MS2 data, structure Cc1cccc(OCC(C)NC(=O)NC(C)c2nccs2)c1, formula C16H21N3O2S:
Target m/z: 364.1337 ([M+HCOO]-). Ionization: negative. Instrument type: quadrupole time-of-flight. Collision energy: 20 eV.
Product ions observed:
318.1285 17
210.0700 10
107.0497 100
